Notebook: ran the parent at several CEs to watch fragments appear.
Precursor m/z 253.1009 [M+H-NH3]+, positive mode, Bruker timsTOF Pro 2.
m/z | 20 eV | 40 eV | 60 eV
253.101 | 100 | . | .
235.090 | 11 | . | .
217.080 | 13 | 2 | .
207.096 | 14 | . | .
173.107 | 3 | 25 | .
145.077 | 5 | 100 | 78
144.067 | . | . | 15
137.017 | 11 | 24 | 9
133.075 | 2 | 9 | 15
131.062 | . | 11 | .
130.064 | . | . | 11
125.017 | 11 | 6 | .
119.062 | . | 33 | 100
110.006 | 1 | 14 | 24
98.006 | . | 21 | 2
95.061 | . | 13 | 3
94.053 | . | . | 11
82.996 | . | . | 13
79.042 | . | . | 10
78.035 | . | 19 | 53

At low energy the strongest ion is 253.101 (C12H17N2O2S+), but at high energy 119.062 (C7H7N2+) outgrows it.
1. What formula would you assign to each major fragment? 235.090 C12H15N2OS+; 217.080 C12H13N2S+; 207.096 C11H15N2S+; 173.107 C11H13N2+; 145.077 C9H9N2+; 144.067 C9H8N2+; 137.017 C6H5N2S+; 133.075 C8H9N2+
2. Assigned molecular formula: C12H19N3O2S
3. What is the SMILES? CC1CCCN(c2ncccc2S(N)(=O)=O)CC1
